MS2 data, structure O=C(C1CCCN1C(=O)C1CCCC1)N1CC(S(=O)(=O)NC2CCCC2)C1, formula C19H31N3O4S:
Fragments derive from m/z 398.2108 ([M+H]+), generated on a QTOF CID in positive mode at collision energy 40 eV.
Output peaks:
Dominant [>30%]	70.0664 [C4H8N+] 166.1237 [C10H16NO+]
Intermediate [5-30%]	69.0708 [C5H9+] 97.0656 [C6H9O+] 194.1180 [C11H16NO2+] 205.1013
Minor [<5%]	302.1541 [C13H24N3O3S+]
CCS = 198.8
